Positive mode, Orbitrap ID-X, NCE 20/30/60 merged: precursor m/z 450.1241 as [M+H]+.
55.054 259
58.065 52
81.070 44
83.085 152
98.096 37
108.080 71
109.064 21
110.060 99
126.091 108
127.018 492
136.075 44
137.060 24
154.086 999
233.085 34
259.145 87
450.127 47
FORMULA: C21H24ClN3O4S
PRECURSOR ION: C21H25ClN3O4S+
FRAGMENTS: 154.086 C8H12NO2+, 127.018 C9H3O+, 126.091 C7H12NO+, 110.060 C6H8NO+, 108.080 C7H10N+, 83.085 C6H11+, 58.065 C3H8N+, 55.054 C4H7+
GROUPS: amide; lactam; aniline nitrogen; sulfonamide; benzene ring; aryl chloride
SMILES: CCC1CC(C(=O)Nc2ccc(C)c(S(=O)(=O)Nc3ccc(Cl)cc3)c2)CC(=O)N1
